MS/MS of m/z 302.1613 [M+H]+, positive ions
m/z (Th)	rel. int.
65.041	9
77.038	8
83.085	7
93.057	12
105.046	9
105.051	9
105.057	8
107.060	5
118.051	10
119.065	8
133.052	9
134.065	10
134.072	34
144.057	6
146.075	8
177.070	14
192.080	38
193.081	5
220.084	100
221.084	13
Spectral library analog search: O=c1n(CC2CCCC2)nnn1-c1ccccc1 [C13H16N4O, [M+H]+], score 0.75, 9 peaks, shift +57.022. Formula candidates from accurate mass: C15H19N5O2 (+0.5 ppm), C9H21F2N5O4 (-7.1 ppm), C13H18F3N5 (+8.6 ppm); 23 CHNOPSFCl formulas within 10 ppm. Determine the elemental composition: C15H19N5O2. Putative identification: 2-(cyclohexyloxy)-N-[3-(1H-1,2,3,4-tetrazol-5-yl)phenyl]acetamide. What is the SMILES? O=C(COC1CCCCC1)Nc1cccc(-c2nnn[nH]2)c1. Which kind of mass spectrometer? Bruker timsTOF Pro 2. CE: 20/40/60 eV combined. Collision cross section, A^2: 259.6.
